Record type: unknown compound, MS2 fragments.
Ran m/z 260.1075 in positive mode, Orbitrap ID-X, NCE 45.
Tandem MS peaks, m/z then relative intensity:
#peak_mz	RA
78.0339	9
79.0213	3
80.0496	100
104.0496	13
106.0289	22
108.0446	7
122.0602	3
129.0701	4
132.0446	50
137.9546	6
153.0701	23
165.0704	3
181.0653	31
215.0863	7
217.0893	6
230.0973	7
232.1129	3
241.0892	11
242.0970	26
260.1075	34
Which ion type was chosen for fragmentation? [M+H]+. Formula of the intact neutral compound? C18H13NO. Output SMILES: O=C(C=Cc1ccc2ccccc2c1)c1cccnc1.
